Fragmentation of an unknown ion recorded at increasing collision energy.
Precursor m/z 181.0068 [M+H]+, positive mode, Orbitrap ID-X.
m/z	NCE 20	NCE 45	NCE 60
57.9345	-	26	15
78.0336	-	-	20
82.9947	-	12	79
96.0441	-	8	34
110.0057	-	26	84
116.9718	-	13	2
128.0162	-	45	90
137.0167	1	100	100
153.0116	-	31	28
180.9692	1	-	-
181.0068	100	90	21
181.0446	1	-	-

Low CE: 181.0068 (C7H5N2O2S+) most intense. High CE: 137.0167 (C6H5N2S+) most intense.
Assign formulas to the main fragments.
153.0116 C6H5N2OS+; 137.0167 C6H5N2S+
Chemical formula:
C7H4N2O2S
Structure, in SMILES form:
O=C(O)c1ccnc2ncsc12
